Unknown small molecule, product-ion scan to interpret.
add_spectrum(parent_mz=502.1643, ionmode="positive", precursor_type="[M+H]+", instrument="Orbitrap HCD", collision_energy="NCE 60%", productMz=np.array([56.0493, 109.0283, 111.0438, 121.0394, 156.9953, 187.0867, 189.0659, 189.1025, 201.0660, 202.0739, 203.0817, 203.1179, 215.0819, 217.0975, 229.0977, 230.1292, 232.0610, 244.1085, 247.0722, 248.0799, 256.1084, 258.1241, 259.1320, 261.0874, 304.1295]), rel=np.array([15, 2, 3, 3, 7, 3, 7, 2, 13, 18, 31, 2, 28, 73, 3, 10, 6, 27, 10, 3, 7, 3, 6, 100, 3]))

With [M+H]+ as the ion type, we get M = 502.1643 - 1.0073 = 501.1570.
Taking C24H27N3O7S from the 187 candidates at 5 ppm (+0.1 ppm error, RDBE 13).
Proposed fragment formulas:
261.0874 C13H13N2O4+, loss of C11H15NO3S
244.1085 C13H14N3O2+, loss of C11H14O5S
217.0975 C12H13N2O2+, loss of C12H15NO5S
215.0819 C12H11N2O2+, loss of C12H17NO5S
203.0817 C11H11N2O2+, loss of C13H17NO5S
Identity: Asapiprant, C24H27N3O7S, structure C1CN(S(=O)(=O)c2ccc(OC(C)C)cc2)CCN1c1ccc(-c2ncco2)c(OCC(=O)O)c1.
